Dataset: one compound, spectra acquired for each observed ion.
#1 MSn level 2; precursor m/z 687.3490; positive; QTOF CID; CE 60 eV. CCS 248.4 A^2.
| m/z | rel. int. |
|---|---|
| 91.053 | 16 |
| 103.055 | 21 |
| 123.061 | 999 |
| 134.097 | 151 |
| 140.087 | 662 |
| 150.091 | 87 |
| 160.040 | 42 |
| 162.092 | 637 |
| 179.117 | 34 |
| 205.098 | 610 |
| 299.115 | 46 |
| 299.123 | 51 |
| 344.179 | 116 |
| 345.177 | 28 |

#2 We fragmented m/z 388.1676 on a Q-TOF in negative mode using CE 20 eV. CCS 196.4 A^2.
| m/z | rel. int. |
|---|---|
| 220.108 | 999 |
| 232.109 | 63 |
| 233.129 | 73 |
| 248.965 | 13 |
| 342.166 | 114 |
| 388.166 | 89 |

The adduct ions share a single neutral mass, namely 343.1709 from 687.3490 as [2M+H]+; 343.1694 from 388.1676 as [M+HCOO]-.
1. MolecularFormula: C19H22FN3O2
2. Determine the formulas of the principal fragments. from the [M+HCOO]- precursor, 233.129 C13H17N2O2-, 232.109 C12H14N3O2-, 220.108 C11H14N3O2-
3. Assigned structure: c1ccc(CCNC(=O)NCc2ccc(C(=O)NCC)cc2)cc1F
